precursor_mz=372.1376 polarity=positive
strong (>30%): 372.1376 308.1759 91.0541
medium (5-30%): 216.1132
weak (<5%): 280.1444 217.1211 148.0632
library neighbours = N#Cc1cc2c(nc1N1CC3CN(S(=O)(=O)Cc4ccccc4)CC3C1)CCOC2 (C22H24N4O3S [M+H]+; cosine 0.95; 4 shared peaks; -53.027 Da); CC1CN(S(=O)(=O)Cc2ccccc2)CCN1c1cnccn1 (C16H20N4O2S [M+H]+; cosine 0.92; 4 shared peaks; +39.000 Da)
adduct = [M+H]+
formula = C19H21N3O3S
fragments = 216.1132 C12H14N3O+, 91.0541 C7H7+
diagnostic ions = 91.0541 = benzyl/tropylium
smiles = CN(C1CCN(c2nc3ccccc3o2)C1)S(=O)(=O)Cc1ccccc1
name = N-[1-(1,3-benzoxazol-2-yl)pyrrolidin-3-yl]-N-methyl-1-phenylmethanesulfonamide
instrument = Orbitrap ID-X
collision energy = NCE 20%
